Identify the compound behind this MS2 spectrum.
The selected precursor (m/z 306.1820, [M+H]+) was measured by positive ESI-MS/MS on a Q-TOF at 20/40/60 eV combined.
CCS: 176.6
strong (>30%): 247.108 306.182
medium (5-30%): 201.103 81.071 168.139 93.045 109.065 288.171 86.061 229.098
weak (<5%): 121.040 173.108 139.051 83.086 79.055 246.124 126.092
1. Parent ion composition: C16H24N3O3+
2. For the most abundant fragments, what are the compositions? 247.108 C13H15N2O3+, 201.103 C12H13N2O+, 81.071 C6H9+
3. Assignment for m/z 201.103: C12H13N2O+
4. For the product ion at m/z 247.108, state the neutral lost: C3H9N
5. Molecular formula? C16H23N3O3
6. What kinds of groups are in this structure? carboxylic acid, amide, aniline nitrogen, pyridine
7. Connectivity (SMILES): C1CCC(Nc2cccc(C(=O)O)n2)CC1C(=O)NC(C)C
8. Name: 6-({3-[(propan-2-yl)carbamoyl]cyclohexyl}amino)pyridine-2-carboxylic acid
